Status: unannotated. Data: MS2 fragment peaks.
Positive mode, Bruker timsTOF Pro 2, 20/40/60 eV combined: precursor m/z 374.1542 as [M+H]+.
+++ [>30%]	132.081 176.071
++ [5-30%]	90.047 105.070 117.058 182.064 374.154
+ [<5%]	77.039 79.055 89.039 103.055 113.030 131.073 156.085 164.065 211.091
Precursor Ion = C19H24N3O3S+
Formula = C19H23N3O3S
Groups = amide; carbamate; benzene ring; thiazole
Smiles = Cc1nc(CC(C)C)c(C(=O)NCc2ccc(N3CCOC3=O)cc2)s1
